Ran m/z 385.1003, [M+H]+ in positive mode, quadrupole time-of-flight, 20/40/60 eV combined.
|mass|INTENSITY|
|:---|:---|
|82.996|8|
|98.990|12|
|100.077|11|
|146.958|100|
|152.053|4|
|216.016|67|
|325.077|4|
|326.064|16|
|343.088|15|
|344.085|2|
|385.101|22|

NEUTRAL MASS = 384.0926
CANDIDATE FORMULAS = C15H20N4O4S2 (+1.1 ppm), C19H17F4O2P (+7.3 ppm), C12H21F4O7P (-8.0 ppm); 178 CHNOPSFCl formulas within 10 ppm
FORMULA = C15H20N4O4S2
SMILES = CC(=O)NC(C)(C)c1noc(C2CCCN2S(=O)(=O)c2cccs2)n1
